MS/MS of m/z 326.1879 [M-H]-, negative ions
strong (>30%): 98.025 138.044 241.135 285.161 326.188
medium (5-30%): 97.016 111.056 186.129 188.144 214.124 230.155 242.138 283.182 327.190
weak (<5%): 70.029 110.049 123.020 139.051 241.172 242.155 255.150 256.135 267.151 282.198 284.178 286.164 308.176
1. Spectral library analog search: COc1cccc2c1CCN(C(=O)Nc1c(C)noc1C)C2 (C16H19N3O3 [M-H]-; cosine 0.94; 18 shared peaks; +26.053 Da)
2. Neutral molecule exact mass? 327.1947
3. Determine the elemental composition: C19H25N3O2
4. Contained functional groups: urea; benzene ring
5. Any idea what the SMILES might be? c12ccc(C(C)(C)C)cc1CN(C(=O)Nc1c(C)noc1C)CC2
6. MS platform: Bruker timsTOF Pro 2
7. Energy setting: 20 eV
8. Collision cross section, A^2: 192.9
